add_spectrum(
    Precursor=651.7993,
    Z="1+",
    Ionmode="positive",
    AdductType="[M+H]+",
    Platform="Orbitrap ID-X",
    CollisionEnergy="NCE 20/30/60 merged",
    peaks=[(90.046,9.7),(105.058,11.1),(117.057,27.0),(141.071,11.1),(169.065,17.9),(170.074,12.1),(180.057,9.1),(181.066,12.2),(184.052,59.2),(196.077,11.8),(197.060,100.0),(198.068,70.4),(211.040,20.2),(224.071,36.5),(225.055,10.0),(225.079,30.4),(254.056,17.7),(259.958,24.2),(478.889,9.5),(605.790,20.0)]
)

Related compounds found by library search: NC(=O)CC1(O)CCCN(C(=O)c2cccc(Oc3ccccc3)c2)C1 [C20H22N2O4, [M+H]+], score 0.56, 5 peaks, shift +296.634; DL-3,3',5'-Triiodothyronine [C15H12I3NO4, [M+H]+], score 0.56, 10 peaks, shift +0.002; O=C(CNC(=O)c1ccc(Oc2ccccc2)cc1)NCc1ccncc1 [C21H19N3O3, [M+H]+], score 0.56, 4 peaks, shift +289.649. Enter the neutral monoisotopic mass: 650.7901. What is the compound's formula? C15H12I3NO4. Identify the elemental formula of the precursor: C15H13I3NO4+. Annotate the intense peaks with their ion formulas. 478.889 C14H11I2NO2+, 259.958 C8H7INO+. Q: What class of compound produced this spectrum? Carboxylic acids and derivatives / Amino acids, peptides, and analogues. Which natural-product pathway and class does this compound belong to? Amino acids and Peptides; Small peptides. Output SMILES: NC(Cc1cc(I)c(Oc2ccc(O)c(I)c2)c(I)c1)C(=O)O. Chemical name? liothyronine. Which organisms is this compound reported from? Homo sapiens.
